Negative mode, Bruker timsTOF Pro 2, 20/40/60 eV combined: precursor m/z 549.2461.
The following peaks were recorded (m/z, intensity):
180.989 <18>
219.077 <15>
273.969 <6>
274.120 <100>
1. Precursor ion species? [2M-H]-
2. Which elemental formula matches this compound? C14H17N3O3
3. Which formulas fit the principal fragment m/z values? 274.120 C14H16N3O3-
4. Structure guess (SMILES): Cc1nc2c(C(=O)NC3CC(O)C(O)C3)cccc2[nH]1
